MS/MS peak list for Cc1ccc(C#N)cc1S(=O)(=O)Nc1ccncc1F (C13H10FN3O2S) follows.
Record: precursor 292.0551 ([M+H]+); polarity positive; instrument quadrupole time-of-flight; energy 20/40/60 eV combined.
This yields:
(85.033,0.26) | (89.039,0.06) | (93.045,0.05) | (112.044,0.54) | (116.050,0.08) | (292.056,1.00)
Ion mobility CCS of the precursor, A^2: 168.8
